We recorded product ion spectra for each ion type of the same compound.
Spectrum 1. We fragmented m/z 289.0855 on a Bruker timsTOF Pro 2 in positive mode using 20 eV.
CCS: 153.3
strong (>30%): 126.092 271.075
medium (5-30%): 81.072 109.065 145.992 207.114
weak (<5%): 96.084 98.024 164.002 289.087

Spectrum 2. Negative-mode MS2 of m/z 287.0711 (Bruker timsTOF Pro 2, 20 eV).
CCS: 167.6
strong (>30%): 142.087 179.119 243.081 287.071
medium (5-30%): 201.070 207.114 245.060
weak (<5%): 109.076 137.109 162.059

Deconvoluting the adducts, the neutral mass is 288.0782 from 289.0855 as [M+H]+, 288.0784 from 287.0711 as [M-H]-.
Formula: C11H16N2O5S
Fragments: from the [M+H]+ precursor, 271.075 C11H15N2O4S+, 145.992 C4H4NO3S+, 126.092 C7H12NO+, 109.065 C7H9O+, 81.072 C6H9+
Smiles: CC1CCC(C(=O)O)CN1S(=O)(=O)Cc1ccon1
Name: 6-methyl-1-[(1,2-oxazol-3-yl)methanesulfonyl]piperidine-3-carboxylic acid
